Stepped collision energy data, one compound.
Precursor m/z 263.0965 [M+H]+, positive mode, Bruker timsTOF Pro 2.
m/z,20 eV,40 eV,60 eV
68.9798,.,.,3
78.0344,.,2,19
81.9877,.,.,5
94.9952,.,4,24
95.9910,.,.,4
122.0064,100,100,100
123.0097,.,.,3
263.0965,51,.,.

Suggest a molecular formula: C12H14N4OS
In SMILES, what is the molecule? CC(C)(C)c1nnc(NCc2cc(C#N)cs2)o1
